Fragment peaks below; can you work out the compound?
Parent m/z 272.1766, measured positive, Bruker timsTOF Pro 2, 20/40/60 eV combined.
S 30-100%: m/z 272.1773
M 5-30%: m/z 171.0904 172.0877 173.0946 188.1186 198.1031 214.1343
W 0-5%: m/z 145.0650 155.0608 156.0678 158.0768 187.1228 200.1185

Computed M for [M+H]+: 272.1766 - 1.0073 = 271.1693
Within 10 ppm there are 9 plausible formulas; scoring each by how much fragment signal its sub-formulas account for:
C14H26NO2P -2.9 ppm, 74%
C16H21N3O +3.2 ppm, 99%
C15H26ClNO -3.6 ppm, 74%
C9H18FN9 +8.9 ppm, 95%
Assigned: C16H21N3O; ppm error +3.2; rings + double bonds 8.
Subformula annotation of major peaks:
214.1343 C13H16N3+, loss of C3H6O
198.1031 C12H12N3+, loss of C4H10O
188.1186 C11H14N3+, loss of C5H8O
172.0877 C10H10N3+, loss of C6H12O
171.0904 C11H11N2+, loss of C5H11NO
155.0608 C10H7N2+, loss of C6H15NO
Likely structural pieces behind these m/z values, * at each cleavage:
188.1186 *Nc1ncnc2ccc(C(C)C)cc12
171.0904 *c1ncnc2ccc(C(C)C)cc12
The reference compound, C1C(CO)CC1Nc1ncnc2ccc(C(C)C)cc12, has the formula C16H21N3O.
Isomers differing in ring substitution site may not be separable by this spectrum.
